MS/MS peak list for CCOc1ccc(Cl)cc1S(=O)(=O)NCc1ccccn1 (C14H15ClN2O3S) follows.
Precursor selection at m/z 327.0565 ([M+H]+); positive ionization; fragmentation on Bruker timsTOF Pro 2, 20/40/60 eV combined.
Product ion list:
# over 30%
92.0498 [C6H6N+],99.0000 [C5H4Cl+],107.0608 [C6H7N2+],171.0230,327.0570 [C14H16ClN2O3S+]
# 5 to 30%
109.0765 [C6H9N2+],146.9675 [C5H4ClOS+],174.9625 [C6H4ClO2S+]
Ion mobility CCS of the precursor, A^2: 172.7
